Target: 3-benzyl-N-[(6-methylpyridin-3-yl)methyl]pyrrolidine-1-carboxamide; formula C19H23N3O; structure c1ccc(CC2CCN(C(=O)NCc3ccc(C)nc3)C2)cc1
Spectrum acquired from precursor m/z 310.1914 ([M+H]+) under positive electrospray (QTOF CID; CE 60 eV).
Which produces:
91.0547  5% C7H7+ / 92.0500  5% C6H6N+ / 93.0575  2% C6H7N+ / 94.0654  3% C6H8N+ / 106.0656  16% C7H8N+ / 107.0735  100% C7H9N+ / 117.0706  2% C9H9+ / 149.0717  68% C8H9N2O+
CCS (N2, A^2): 183.2
